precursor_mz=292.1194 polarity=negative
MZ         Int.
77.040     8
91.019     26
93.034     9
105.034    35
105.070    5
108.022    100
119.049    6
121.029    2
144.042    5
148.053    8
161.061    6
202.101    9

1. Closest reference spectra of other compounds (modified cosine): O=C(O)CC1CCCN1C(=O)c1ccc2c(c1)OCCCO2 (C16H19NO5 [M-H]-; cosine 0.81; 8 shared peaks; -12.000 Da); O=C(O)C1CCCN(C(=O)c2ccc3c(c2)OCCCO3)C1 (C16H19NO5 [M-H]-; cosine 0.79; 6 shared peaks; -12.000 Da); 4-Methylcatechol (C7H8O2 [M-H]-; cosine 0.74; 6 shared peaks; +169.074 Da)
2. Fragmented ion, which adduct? [M-H]-
3. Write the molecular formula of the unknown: C15H19NO5
4. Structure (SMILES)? CC(CNC(=O)c1ccc2c(c1)OCCCO2)CC(=O)O
5. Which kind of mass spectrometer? Bruker timsTOF Pro 2
6. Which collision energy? 60 eV
7. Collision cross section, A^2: 176.6
